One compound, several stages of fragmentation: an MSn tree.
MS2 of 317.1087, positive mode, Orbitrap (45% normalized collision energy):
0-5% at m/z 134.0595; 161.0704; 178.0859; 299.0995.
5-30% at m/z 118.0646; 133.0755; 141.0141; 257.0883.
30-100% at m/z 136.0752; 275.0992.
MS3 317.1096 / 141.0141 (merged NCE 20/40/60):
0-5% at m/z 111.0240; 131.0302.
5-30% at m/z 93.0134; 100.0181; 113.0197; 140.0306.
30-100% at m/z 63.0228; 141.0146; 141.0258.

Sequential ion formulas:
C17H15F2N2O2+, minus C10H12N2O gives C7H3F2O+
1. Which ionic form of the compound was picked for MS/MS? [M+H]+
2. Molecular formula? C17H14F2N2O2
3. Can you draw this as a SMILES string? CC(=O)N1CCc2ccc(NC(=O)c3c(F)cccc3F)cc21
